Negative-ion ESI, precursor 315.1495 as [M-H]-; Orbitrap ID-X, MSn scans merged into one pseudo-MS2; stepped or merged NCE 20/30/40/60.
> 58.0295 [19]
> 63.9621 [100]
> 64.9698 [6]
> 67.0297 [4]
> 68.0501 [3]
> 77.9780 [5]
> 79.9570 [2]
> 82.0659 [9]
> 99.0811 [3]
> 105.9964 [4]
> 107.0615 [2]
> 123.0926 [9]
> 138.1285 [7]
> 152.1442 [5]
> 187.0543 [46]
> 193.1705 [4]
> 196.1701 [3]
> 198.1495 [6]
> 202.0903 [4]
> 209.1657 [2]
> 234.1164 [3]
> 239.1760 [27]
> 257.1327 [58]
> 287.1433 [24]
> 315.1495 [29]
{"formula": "C13H24N4O3S", "precursor_ion": "C13H23N4O3S-", "fragments": "138.1285 C9H16N-, 82.0659 C5H8N-, 77.9780 CH2O2S-, 64.9698 HO2S-, 63.9621 O2S-", "rdbe": "4", "smiles": "CCC(CC)C1CC(NS(=O)(=O)c2cn(C)nn2)CCO1"}
